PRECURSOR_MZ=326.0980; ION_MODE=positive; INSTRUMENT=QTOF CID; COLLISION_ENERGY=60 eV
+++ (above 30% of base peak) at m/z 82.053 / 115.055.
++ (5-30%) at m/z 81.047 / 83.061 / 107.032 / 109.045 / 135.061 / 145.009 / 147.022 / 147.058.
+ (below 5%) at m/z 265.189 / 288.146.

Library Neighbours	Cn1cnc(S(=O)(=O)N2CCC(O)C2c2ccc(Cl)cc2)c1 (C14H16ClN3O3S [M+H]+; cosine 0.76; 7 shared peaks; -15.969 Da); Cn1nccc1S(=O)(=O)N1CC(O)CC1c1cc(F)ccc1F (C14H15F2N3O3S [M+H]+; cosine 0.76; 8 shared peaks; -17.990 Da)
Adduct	[M+H]+
Formula	C14H16FN3O3S
Groups	alcohol; sulfonamide; benzene ring; pyrrolidine; pyrazole; aryl fluoride
Smiles	Cn1cc(S(=O)(=O)N2CC(O)CC2c2ccc(F)cc2)cn1
